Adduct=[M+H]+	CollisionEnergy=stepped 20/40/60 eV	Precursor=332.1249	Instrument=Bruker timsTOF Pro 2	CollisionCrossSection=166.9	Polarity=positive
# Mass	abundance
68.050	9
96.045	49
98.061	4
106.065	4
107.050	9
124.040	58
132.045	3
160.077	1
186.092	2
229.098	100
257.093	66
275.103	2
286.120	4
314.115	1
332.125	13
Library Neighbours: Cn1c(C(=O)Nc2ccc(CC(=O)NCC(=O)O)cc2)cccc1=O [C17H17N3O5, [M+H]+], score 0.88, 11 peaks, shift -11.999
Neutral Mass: 331.1168
Candidate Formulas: C17H21N3S2 (-0.2 ppm), C16H17N3O5 (+2.4 ppm), C14H22FN3OS2 (-3.7 ppm), C16H26ClNS2 (-5.7 ppm), C13H18F5NO3 (-9.2 ppm); 57 CHNOPSFCl formulas within 10 ppm
Formula: C16H17N3O5
Smiles: o1c(C)nc(C)c1C(=O)Nc1ccc(CC(=O)NCC(=O)O)cc1
Name: 2-{2-[4-(2,4-dimethyl-1,3-oxazole-5-amido)phenyl]acetamido}acetic acid
